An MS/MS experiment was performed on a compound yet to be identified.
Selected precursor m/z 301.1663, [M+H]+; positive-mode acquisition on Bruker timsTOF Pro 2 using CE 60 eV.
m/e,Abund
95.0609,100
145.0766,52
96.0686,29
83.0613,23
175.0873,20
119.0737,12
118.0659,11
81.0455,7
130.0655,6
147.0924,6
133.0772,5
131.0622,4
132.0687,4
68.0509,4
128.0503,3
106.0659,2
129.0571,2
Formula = C16H20N4O2
Smiles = COCN1C(=O)CCc2cc(NCc3cncn3C)ccc21
